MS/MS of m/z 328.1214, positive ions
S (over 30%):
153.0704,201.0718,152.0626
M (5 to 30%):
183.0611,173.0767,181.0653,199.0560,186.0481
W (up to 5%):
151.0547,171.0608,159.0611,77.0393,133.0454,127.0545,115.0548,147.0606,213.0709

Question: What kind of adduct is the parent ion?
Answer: [M+H]+
Question: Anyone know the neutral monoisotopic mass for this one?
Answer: 327.1132
Question: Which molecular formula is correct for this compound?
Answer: C16H14FN5O2
Question: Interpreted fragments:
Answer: 201.0718 C13H10FO+; 183.0611 C13H8F+; 181.0653 C13H9O+; 173.0767 C12H10F+; 153.0704 C12H9+
Question: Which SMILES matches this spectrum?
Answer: O=C(Cn1cnnn1)NCc1ccccc1Oc1ccccc1F
Question: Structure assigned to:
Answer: N-{[2-(2-fluorophenoxy)phenyl]methyl}-2-(1H-1,2,3,4-tetrazol-1-yl)acetamide
Question: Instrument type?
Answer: Bruker timsTOF Pro 2
Question: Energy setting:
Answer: 40 eV
Question: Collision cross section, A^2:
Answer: 172.0
